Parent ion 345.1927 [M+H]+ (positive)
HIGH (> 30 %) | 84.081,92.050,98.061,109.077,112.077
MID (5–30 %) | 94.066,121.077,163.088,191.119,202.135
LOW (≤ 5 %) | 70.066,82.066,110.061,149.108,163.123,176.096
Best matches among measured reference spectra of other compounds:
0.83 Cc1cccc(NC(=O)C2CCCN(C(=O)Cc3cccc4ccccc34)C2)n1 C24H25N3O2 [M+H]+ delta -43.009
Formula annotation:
C18H24N4O3
Which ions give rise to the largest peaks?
109.077 C6H9N2+; 98.061 C5H8NO+; 84.081 C5H10N+
Structural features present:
amide; lactam; pyridine; piperidine
Write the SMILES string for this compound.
Cc1cccc(NC(=O)C2CCCN(C(=O)C3CCCC(=O)N3)C2)n1
Instrument:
Bruker timsTOF Pro 2
Collision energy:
60 eV
CCS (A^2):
174.9
